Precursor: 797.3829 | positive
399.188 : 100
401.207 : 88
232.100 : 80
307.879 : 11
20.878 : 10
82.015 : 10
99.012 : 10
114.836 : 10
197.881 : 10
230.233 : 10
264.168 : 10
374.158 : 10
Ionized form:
[2M+H]+
Theoretical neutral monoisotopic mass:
398.1873
Top-ranked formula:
C22H27ClN4O
Structure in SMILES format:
Cn1nccc1C1CC2CCC(C1)N2C(=O)NCC1(c2ccc(Cl)cc2)CC1
So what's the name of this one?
N-{[1-(4-chlorophenyl)cyclopropyl]methyl}-3-(1-methyl-1H-pyrazol-5-yl)-8-azabicyclo[3.2.1]octane-8-carboxamide
Instrument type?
Bruker timsTOF Pro 2
Energy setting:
60 eV
Collision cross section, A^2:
275.7
